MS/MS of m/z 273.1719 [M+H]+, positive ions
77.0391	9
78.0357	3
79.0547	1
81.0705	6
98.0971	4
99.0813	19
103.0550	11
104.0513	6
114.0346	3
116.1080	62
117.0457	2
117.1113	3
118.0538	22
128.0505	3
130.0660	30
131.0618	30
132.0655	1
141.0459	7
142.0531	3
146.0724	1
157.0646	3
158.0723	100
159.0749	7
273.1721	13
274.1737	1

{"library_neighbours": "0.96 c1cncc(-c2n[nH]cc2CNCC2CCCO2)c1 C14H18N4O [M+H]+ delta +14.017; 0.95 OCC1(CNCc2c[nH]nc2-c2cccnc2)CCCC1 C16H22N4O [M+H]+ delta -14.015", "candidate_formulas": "C15H20N4O (+3.4 ppm), C14H25ClN2O (-3.4 ppm), C15H28S2 (+5.1 ppm), C14H24O5 (+8.3 ppm); 11 CHNOPSFCl formulas within 10 ppm", "formula": "C15H20N4O", "fragments": "158.0723 C9H8N3+, 141.0459 C9H5N2+, 131.0618 C8H7N2+, 118.0538 C7H6N2+, 116.1080 C6H14NO+, 99.0813 C6H11O+, 98.0971 C6H12N+, 81.0705 C6H9+", "smiles": "CC1(CNCc2c[nH]nc2-c2cccnc2)CCCO1", "instrument": "Bruker timsTOF Pro 2", "collision_energy": "20/40/60 eV combined", "ccs": "161.9"}
